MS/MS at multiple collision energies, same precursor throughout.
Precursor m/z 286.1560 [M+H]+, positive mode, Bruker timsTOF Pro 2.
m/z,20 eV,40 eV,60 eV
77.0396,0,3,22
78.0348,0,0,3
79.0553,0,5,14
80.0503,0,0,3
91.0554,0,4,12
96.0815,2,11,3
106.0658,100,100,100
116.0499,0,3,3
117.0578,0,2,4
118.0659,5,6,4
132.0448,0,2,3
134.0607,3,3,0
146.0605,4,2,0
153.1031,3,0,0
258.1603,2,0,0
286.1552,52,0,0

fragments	106.0658 C7H8N+, 96.0815 C6H10N+, 91.0554 C7H7+, 79.0553 C6H7+, 77.0396 C6H5+
formula	C16H19N3O2
smiles	CCC(C#N)(CC)C(=O)N1CC(=O)Nc2ccccc2C1
